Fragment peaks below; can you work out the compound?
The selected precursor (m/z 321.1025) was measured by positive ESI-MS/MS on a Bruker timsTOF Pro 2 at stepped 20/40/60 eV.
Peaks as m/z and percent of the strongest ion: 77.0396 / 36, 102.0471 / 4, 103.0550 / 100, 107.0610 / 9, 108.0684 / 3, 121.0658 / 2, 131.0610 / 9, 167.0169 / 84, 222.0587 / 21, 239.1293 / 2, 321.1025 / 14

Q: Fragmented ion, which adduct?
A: [M+H]+
Q: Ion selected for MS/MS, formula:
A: C14H17N4O3S+
Q: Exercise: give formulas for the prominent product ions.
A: 167.0169 C8H7O2S+; 103.0550 C8H7+; 77.0396 C6H5+
Q: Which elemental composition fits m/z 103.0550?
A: C8H7+
Q: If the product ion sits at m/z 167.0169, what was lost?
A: C6H10N4O
Q: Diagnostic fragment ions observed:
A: 77.0396 = phenyl
Q: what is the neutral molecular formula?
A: C14H16N4O3S
Q: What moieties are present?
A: alcohol; sulfonamide; benzene ring
Q: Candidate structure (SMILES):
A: C=Cc1ccc(S(=O)(=O)N2CC(n3cc(CO)nn3)C2)cc1
Q: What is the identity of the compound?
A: {1-[1-(4-ethenylbenzenesulfonyl)azetidin-3-yl]-1H-1,2,3-triazol-4-yl}methanol
